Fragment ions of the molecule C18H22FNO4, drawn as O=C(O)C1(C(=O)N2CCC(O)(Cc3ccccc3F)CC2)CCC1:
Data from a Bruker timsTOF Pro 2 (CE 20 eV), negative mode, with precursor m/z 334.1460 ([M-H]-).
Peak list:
98.062;44,109.046;100,180.103;19,270.150;33,334.146;4
Collision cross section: 178.8
